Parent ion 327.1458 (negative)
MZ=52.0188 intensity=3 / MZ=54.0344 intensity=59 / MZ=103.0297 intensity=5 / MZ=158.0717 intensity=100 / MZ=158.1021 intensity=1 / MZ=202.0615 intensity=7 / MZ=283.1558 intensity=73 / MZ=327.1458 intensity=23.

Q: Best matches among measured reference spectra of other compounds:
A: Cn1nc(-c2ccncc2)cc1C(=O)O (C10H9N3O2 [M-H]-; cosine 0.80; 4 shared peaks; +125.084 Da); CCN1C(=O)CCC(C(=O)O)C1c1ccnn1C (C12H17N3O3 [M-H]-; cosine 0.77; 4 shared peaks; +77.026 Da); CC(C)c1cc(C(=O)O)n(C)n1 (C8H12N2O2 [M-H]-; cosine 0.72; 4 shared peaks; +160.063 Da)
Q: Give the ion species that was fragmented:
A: [M-H]-
Q: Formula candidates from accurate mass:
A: C14H24ClF3N2O (+0.5 ppm), C17H20N4O3 (-1.4 ppm), C17H23ClF2N2 (+3.9 ppm); 24 CHNOPSFCl formulas within 5 ppm
Q: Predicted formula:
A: C17H20N4O3
Q: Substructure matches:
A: carboxylic acid, amide, pyridine, piperidine, pyrazole
Q: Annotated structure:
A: Cn1nc(-c2ccncc2)cc1C(=O)N1CCCCC1CC(=O)O
Q: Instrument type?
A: Orbitrap ID-X
Q: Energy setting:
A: stepped or merged NCE 20/30/60
